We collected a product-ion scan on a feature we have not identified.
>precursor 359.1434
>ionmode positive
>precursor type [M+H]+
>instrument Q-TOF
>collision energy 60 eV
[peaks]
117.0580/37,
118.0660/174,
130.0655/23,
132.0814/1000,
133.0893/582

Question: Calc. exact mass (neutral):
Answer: 358.1351
Question: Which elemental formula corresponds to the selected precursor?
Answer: C19H23N2O3S+
Question: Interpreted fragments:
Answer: 133.0893 C9H11N+, 132.0814 C9H10N+, 118.0660 C8H8N+, 117.0580 C8H7N+
Question: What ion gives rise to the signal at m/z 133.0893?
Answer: C9H11N+
Question: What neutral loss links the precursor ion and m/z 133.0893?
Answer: C10H12NO3S
Question: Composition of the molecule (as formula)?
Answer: C19H22N2O3S
Question: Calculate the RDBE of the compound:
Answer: 10
Question: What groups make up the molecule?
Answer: amide, aniline nitrogen, sulfonamide, benzene ring
Question: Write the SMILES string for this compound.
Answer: CC(C)C(=O)Nc1ccc(S(=O)(=O)N2CCCc3ccccc32)cc1
